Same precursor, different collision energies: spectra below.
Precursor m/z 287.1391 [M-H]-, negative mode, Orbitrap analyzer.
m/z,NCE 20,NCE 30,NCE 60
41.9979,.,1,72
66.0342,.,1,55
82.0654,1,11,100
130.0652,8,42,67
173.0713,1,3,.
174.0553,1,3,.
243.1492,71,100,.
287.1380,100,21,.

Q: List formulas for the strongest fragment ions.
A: 243.1492 C15H19N2O-, 41.9979 CNO-
Q: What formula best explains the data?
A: C16H20N2O3
Q: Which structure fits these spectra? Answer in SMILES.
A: CC(C)CC(NC(=O)c1ccc2ccn(C)c2c1)C(=O)O
